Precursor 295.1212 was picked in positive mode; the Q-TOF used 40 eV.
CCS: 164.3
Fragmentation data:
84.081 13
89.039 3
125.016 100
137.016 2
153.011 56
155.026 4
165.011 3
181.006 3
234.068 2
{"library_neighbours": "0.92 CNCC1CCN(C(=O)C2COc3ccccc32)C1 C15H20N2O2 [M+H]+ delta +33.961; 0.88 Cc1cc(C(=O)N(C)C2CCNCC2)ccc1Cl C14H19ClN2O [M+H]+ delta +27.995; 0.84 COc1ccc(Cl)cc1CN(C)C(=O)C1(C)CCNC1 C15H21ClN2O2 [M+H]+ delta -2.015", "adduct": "[M+H]+", "candidate_formulas": "C15H19ClN2O2 (+1.4 ppm), C8H15F5N4O2 (+8.2 ppm), C11H23N2O3PS (-9.4 ppm); 34 CHNOPSFCl formulas within 10 ppm", "formula": "C15H19ClN2O2", "fragments": "181.006 C9H6ClO2+, 165.011 C9H6ClO+, 155.026 C8H8ClO+, 153.011 C8H6ClO+, 125.016 C7H6Cl+, 84.081 C5H10N+", "diagnostic_ions": "125.016 = chlorobenzyl", "groups": "amide; secondary amine; benzene ring; pyrrolidine; aryl chloride", "smiles": "CNCC1CCN(C(=O)C2Cc3cc(Cl)ccc3O2)C1"}
